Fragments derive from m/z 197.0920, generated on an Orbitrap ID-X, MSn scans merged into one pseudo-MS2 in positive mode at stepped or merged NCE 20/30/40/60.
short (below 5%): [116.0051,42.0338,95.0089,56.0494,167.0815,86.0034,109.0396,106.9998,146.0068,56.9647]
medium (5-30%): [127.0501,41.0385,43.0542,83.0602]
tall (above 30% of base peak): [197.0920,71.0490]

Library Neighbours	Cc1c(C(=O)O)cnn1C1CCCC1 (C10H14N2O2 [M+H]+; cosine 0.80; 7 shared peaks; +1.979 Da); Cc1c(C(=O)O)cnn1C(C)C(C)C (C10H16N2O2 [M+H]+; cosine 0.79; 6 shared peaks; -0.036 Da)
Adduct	[M+H]+
Formula	C9H12N2O3
Smiles	Cc1nn(C2CCOC2)cc1C(=O)O
